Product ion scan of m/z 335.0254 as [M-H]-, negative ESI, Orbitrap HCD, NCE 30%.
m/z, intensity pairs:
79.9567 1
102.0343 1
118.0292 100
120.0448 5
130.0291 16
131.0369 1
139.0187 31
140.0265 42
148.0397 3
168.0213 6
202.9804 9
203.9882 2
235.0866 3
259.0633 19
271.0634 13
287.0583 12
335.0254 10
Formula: C15H13ClN2O3S
Smiles: Cc1ccc(NS(=O)(=O)Cc2noc3ccccc23)c(Cl)c1
